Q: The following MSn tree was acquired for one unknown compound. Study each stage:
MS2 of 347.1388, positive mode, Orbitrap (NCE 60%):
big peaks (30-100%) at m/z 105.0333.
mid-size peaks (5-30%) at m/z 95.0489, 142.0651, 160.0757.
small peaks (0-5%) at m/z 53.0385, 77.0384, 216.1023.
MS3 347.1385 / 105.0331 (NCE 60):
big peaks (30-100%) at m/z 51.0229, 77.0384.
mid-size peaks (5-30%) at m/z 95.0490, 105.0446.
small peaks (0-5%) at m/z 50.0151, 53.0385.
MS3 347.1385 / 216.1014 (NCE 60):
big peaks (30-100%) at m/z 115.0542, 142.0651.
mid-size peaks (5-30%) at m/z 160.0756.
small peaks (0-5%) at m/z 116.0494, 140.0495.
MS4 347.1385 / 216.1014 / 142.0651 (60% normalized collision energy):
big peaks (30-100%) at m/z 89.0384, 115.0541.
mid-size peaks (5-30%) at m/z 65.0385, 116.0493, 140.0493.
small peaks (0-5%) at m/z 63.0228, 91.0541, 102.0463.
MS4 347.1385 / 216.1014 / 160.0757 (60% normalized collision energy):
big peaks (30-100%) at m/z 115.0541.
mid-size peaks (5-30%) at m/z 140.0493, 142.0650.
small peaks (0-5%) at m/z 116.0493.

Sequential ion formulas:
C21H19N2O3+, minus C14H14N2O2 gives C7H5O+
C21H19N2O3+, minus C8H5NO gives C13H14NO2+, minus C3H6O2 gives C10H8N+
C21H19N2O3+, minus C8H5NO gives C13H14NO2+, minus C3H4O gives C10H10NO+
- Which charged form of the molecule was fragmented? [M+H]+
- Determine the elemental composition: C21H18N2O3
- Enter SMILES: CCOC(=O)CC1(C#N)c2ccccc2C=CN1C(=O)c1ccccc1
- Library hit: ethyl(2-benzoyl-1-cyano-1,2-dihydro-1-isoquinolinyl)acetate
